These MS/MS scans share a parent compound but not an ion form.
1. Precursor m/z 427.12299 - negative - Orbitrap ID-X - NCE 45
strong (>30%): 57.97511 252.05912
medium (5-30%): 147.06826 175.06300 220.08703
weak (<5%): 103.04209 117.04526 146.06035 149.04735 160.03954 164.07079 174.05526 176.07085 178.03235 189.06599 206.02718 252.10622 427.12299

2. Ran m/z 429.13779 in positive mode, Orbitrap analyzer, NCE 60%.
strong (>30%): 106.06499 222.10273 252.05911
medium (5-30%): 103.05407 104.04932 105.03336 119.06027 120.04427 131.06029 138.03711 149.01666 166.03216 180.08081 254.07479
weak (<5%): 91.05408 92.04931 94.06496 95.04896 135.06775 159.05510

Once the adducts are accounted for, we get 428.1303 from 427.12299 as [M-H]-; 428.1305 from 429.13779 as [M+H]+.
What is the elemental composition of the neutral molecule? C24H20N4O2S
Peak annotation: from the [M-H]- precursor, 252.05912 C14H10N3S-, 220.08703 C14H10N3-, 206.02718 C10H8NO2S-, 178.03235 C9H8NOS-, 174.05526 C10H8NO2-
Translate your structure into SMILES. CC(=O)Nc1ccc(C(=O)CSc2nnc(-c3ccccc3)n2-c2ccccc2)cc1
